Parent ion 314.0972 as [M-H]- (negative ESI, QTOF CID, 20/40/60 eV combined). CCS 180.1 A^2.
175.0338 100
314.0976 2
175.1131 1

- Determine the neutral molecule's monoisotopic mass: 315.1041
- Which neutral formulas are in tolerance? C16H14F5N (-0.5 ppm), C16H17N3O2S (+1.0 ppm), C14H19FNO4P (+2.9 ppm); 47 CHNOPSFCl formulas within 10 ppm
- Neutral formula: C16H17N3O2S
- Annotated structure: O=C(Nc1cc(-c2ccccc2)ns1)NC1C=CC(CO)C1
- Any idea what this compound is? 3-[(1S,4R)-4-(hydroxymethyl)cyclopent-2-en-1-yl]-1-(3-phenyl-1,2-thiazol-5-yl)urea
